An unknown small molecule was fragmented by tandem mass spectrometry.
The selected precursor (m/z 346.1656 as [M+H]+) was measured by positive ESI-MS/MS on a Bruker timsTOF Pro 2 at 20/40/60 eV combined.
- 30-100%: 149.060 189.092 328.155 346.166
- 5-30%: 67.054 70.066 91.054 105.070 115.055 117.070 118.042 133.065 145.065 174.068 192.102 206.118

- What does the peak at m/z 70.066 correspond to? C4H8N+
- Deduce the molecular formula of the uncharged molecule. C19H23NO5
- Total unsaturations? 9
- Which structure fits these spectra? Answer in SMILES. C1CCN(C(=O)C2CCC(C(=O)O)C2)C1c1cccc2c1OCCO2
- So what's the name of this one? rac-(1R,3S)-3-[2-(2,3-dihydro-1,4-benzodioxin-5-yl)pyrrolidine-1-carbonyl]cyclopentane-1-carboxylic acid
